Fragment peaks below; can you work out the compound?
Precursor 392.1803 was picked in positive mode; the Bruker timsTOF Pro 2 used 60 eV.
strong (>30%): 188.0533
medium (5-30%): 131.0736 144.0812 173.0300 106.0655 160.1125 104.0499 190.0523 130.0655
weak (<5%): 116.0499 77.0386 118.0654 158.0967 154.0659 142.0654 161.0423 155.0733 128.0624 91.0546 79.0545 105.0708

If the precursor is [M+H]+, then M = 392.1803 - 1.0073 = 391.1730 Da.
98 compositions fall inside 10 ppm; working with C23H25N3OS (+3.0 ppm; RDBE 13).
Assigned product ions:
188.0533 C11H10NS+, loss of C12H16N2O
173.0300 C10H7NS+, loss of C13H19N2O
144.0812 C10H10N+, loss of C13H16N2OS
131.0736 C9H9N+, loss of C14H17N2OS
106.0655 C7H8N+, loss of C16H18N2OS
On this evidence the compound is 2-(2,4-dimethylphenyl)-N-(1-phenylpiperidin-4-yl)-1,3-thiazole-5-carboxamide (C23H25N3OS), SMILES Cc1ccc(-c2ncc(C(=O)NC3CCN(c4ccccc4)CC3)s2)c(C)c1.
